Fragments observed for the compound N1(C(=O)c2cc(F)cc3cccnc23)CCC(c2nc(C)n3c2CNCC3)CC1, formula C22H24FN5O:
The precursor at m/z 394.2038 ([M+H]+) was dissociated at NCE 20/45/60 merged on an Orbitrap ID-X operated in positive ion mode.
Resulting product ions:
strong (>30%): 161.1073 [C10H13N2+] 174.0350 [C10H5FNO+] 192.0456 394.2034 [C22H25FN5O+]
medium (5-30%): 135.0917 [C8H11N2+] 146.0401 [C9H5FN+] 164.0507 178.1339 [C10H16N3+] 192.1495 [C11H18N3+] 204.1497 [C12H18N3+]
weak (<5%): 149.1073 [C9H13N2+] 164.1183 [C9H14N3+]
